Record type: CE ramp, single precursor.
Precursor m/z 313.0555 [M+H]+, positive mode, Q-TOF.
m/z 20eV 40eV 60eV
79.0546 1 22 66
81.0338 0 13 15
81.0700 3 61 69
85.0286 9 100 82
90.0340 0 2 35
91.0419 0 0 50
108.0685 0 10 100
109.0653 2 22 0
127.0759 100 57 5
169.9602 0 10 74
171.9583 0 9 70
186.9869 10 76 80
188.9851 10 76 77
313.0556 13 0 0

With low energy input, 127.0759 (C7H11O2+) is the prominent product ion; with high energy input, 108.0685 (C6H8N2+) is.
Fragments: 186.9869 C6H8BrN2+, 169.9602 C6H5BrN+, 127.0759 C7H11O2+, 109.0653 C7H9O+, 108.0685 C6H8N2+, 91.0419 C6H5N+, 90.0340 C6H4N+, 85.0286 C4H5O2+
Formula: C13H17BrN2O2
Smiles: Cc1cc(NC(=O)CCC2CCCO2)ncc1Br
Name: N-(5-bromo-4-methylpyridin-2-yl)-3-(oxolan-2-yl)propanamide
